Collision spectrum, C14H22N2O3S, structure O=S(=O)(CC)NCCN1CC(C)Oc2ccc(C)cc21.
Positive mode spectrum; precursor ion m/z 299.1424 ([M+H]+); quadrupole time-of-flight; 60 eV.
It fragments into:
<pre>
(77.0396;12) <C6H5+>
(79.0552;10) <C6H7+>
(91.0551;9) <C7H7+>
(94.0661;5) <C6H8N+>
(106.0659;4) <C7H8N+>
(107.0500;24) <C7H7O+>
(120.0822;4) <C8H10N+>
(121.0659;6) <C8H9O+>
(122.0606;5) <C7H8NO+>
(130.0662;6) <C9H8N+>
(131.0733;7) <C9H9N+>
(132.0812;5) <C9H10N+>
(134.0608;100) <C8H8NO+>
(146.0612;7) <C9H8NO+>
(146.0977;5) <C10H12N+>
(148.0766;37) <C9H10NO+>
(160.0766;9) <C10H10NO+>
(161.0844;15) <C10H11NO+>
(174.0927;3) <C11H12NO+>
(176.1080;35) <C11H14NO+>
</pre>
Ion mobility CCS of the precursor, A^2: 167.2
